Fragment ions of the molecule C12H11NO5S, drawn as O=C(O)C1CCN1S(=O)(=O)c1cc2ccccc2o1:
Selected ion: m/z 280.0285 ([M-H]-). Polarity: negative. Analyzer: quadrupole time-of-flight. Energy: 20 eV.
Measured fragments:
strong (>30%): 71.014
medium (5-30%): 117.035 196.007 252.034
weak (<5%): 180.998 236.037 280.028
